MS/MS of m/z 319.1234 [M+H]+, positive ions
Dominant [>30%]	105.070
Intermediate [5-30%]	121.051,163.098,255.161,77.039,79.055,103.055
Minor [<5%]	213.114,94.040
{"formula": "C15H18N4O2S", "fragments": "105.070 C8H9+; 79.055 C6H7+; 77.039 C6H5+", "diagnostic_ions": "77.039 = phenyl", "smiles": "Cc1cccc(CS(=O)(=O)Nc2nn(C(C)C)cc2C#N)c1", "instrument": "Bruker timsTOF Pro 2", "collision_energy": "20/40/60 eV combined", "ccs": "168.1"}
